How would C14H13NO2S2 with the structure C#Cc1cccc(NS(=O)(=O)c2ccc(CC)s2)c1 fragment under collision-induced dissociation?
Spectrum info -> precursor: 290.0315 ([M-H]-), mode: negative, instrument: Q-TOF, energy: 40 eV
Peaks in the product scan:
110.0073/0.16 "C5H4NS-"
110.0200/0.09 "C6H6S-"
111.0276/0.27 "C6H7S-"
114.0354/0.14 "C8H4N-"
115.0433/1.00 "C8H5N-"
125.0308/0.18
172.0224/0.07
179.0043/0.06 "C8H5NO2S-"
211.0472/0.07
275.0081/0.08 "C13H9NO2S2-"
290.0327/0.18 "C14H12NO2S2-"
Ion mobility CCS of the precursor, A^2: 166.8
